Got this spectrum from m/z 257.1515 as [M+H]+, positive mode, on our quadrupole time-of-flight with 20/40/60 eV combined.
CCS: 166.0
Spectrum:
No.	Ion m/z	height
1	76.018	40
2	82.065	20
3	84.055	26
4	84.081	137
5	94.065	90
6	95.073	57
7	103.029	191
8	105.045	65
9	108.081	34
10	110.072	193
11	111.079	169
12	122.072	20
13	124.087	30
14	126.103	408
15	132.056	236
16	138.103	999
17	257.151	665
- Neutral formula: C13H16N6
- Deduce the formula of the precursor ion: C13H17N6+
- Key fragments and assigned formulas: 138.103 C7H12N3+, 132.056 C7H6N3+, 126.103 C6H12N3+
- Rings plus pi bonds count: 9
- Does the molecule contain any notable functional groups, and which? nitrile; pyridine
- Molecular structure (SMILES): C(Nc1ccc(C#N)cn1)c1nnc(C(C)C)n1C
